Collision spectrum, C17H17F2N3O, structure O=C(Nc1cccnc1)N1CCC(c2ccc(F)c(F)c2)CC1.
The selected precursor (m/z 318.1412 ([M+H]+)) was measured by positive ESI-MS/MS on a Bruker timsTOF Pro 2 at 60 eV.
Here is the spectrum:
peak_mz <- c(78.0346, 93.0453, 94.0291, 121.0402, 127.0357)
rel <- c(7.3, 4.6, 4.4, 100.0, 2.2)
ann <- c(NA, "C5H5N2+", "C5H4NO+", "C6H5N2O+", "C7H5F2+")
Collision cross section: 182.6
